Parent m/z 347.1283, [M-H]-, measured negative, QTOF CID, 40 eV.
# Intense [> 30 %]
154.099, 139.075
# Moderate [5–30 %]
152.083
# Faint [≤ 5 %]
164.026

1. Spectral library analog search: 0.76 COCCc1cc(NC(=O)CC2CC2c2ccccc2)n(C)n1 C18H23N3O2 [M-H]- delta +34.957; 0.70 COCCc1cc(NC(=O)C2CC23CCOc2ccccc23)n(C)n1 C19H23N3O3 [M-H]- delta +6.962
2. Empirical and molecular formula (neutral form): C17H21ClN4O2
3. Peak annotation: 154.099 C7H12N3O-, 152.083 C7H10N3O-
4. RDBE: 9
5. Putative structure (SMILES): COCCc1cc(NC(=O)N2CCc3cc(Cl)ccc3C2)n(C)n1
